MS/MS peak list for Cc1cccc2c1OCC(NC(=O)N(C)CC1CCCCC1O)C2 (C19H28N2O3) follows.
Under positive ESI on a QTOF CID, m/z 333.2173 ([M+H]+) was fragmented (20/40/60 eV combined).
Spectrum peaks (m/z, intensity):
# +++ over 30%
333.2178 [C19H29N2O3+], 315.2073 [C19H27N2O2+], 144.1389 [C8H18NO+], 126.1284 [C8H16N+], 95.0863 [C7H11+]
# ++ 5 to 30%
170.1182 [C9H16NO2+], 164.1076 [C10H14NO+], 152.1076 [C9H14NO+], 147.0812 [C10H11O+], 119.0861 [C9H11+], 93.0705 [C7H9+], 91.0550 [C7H7+], 88.0402 [C3H6NO2+], 67.0550 [C5H7+]
# + up to 5%
117.0705 [C9H9+], 77.0394 [C6H5+]
Collision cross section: 184.4
